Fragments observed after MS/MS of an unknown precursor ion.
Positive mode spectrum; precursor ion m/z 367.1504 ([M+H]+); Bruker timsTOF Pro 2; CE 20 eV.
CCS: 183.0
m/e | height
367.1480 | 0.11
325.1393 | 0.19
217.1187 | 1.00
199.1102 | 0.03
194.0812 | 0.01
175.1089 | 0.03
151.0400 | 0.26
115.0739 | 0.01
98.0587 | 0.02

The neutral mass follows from [M+H]+ as 367.1504 - 1.0073 = 366.1431 Da.
96 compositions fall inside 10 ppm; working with C17H22N2O7 (+1.2 ppm; RDBE 8).
Consistent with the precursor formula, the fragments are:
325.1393 C15H21N2O6+, loss of ketene (C2H2O)
217.1187 C9H17N2O4+, loss of C8H6O3
151.0400 C8H7O3+, loss of C9H16N2O4
Bond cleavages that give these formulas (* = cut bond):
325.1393 *N(CC(=O)O)CC1CN(C(=O)c2cc(OC)ccc2O)CCO1
217.1187 *N1CCOC(CN(CC(=O)O)C(C)=O)C1
151.0400 *C(=O)c1cc(OC)ccc1O
The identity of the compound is COc1ccc(O)c(C(=O)N2CCOC(CN(CC(=O)O)C(C)=O)C2)c1, formula C17H22N2O7.
